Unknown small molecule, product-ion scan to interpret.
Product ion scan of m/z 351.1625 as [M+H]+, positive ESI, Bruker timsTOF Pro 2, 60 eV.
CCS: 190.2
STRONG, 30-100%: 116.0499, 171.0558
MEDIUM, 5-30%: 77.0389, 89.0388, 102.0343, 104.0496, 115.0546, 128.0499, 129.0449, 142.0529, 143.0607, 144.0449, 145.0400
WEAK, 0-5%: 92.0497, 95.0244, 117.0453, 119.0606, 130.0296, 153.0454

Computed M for [M+H]+: 351.1625 - 1.0073 = 350.1552
Elemental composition C20H19FN4O (+2.7 ppm, RDBE 13), picked from 61 formulas within 10 ppm.
What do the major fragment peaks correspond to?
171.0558 C10H7N2O+, loss of C10H13FN2
143.0607 C9H7N2+, loss of C11H13FN2O
129.0449 C8H5N2+, loss of C12H15FN2O
116.0499 C8H6N+, loss of C12H14FN3O
104.0496 C7H6N+, loss of C13H14FN3O
89.0388 C7H5+, loss of C13H15FN4O
77.0389 C6H5+, loss of C14H15FN4O; phenyl
Substructures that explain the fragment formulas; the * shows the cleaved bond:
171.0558 *C(=O)c1cnn(-c2ccccc2)c1
143.0607 *c1cnn(-c2ccccc2)c1
77.0389 *c1ccccc1
Compound: O=C(c1cnn(-c2ccccc2)c1)N1CCN(c2ccccc2F)CC1; Formula: C20H19FN4O
